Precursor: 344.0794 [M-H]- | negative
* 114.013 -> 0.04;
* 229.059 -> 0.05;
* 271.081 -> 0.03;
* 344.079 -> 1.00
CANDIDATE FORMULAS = C13H14F3N5OS (-1.3 ppm), C13H20ClF3NO2P (-1.6 ppm), C9H20ClN5O5S (-2.0 ppm), C11H21Cl2N3O5 (+2.5 ppm); 41 CHNOPSFCl formulas within 5 ppm
FORMULA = C13H14F3N5OS
FRAGMENTS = 114.013 C3H4N3S-
SMILES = Cc1nnc(NC(=O)Cn2nc(C(F)(F)F)c3c2CCCC3)s1
INSTRUMENT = Orbitrap ID-X
COLLISION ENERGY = NCE 20
